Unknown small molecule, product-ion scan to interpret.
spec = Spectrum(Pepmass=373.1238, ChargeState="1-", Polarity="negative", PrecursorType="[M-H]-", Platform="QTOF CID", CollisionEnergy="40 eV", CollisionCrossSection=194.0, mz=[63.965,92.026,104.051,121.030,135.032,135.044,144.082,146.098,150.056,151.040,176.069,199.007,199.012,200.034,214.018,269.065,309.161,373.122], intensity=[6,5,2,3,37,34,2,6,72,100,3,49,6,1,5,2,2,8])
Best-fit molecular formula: C19H22N2O4S
Give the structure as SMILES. COC(=O)c1ccc(S(=O)(=O)NCCN2CCc3ccccc3C2)cc1
